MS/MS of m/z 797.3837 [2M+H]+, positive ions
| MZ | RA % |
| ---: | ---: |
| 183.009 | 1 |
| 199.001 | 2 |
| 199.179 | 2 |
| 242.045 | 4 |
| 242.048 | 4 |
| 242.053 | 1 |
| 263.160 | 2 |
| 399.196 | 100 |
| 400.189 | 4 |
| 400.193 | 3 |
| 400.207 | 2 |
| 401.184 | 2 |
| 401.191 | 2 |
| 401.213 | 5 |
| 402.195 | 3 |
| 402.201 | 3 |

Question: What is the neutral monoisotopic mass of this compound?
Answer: 398.1875
Question: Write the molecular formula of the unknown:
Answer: C19H30N2O5S
Question: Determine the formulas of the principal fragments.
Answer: 242.048 C10H12NO4S+
Question: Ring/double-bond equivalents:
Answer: 6
Question: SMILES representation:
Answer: CC(C)CN(CC(C)C)C(=O)CN(C)S(=O)(=O)c1ccc2c(c1)OCCO2
Question: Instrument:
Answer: Bruker timsTOF Pro 2
Question: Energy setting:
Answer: 40 eV
Question: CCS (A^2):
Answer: 285.8
